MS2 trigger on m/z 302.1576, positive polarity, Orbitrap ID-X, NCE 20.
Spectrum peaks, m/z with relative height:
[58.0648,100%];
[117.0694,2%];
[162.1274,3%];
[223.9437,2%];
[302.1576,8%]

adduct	[M+H]+
formula	C18H23NOS
groups	methoxy; tertiary amine; thioether; benzene ring
smiles	c1cccc(C(CCN(C)C)Sc2ccccc2OC)c1
